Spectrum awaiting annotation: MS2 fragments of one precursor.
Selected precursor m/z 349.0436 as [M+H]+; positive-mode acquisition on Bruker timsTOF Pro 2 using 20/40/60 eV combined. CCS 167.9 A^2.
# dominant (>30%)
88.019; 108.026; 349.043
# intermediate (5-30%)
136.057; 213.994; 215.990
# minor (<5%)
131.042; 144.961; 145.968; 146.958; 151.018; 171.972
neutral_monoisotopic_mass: 348.0356
Which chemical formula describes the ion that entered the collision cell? C13H13Cl2F2N4O+
Key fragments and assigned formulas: 213.994 C8H6Cl2N3+, 108.026 C3H4F2NO+, 88.019 C3H3FNO+
Interpret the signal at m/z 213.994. C8H6Cl2N3+
Determine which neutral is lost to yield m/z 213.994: C5H7F2NO
Formula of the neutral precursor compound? C13H12Cl2F2N4O
RDBE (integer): 8
Substructure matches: amide, benzene ring, aryl chloride
Any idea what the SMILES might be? CCN(CC(F)F)C(=O)c1cnnn1-c1cccc(Cl)c1Cl
